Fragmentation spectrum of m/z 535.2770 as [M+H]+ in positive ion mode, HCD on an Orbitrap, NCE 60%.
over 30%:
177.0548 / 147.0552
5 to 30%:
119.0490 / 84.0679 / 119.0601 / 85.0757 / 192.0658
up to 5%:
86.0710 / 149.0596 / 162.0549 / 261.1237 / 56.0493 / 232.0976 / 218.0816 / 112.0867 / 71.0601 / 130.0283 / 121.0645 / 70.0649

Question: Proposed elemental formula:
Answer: C27H34N8O4
Question: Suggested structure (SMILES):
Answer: N1(C(=O)c2cc(CN3CCN(C(=N)N)CC3)cc(C(=O)OC)c2)CCN(C(=O)c2ccc(C(=N)N)cc2)CC1
